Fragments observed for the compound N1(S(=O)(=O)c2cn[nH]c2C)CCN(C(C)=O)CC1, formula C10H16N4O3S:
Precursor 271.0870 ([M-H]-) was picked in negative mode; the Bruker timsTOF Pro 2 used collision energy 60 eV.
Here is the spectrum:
- STRONG, >30%: 80.0382 [C4H4N2-]
- MEDIUM, 5-30%: 96.0341 [C4H4N2O-] 144.0000 [C4H4N2O2S-]
- WEAK, <5%: 81.0462 [C4H5N2-]
CCS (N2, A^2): 160.8
